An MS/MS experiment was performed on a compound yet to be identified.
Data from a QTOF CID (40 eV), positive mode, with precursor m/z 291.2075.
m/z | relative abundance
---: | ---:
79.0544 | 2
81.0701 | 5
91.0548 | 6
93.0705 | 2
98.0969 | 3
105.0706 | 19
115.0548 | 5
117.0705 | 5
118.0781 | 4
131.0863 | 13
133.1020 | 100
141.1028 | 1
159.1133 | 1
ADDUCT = [M+H]+
NEUTRAL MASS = 290.1994
PRECURSOR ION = C17H27N2O2+
DIAGNOSTIC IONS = 91.0548 = benzyl/tropylium
FORMULA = C17H26N2O2
RDBE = 6
SMILES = Cc1cc(C)cc(C(C)NC(=O)NC2CCC(O)CC2)c1
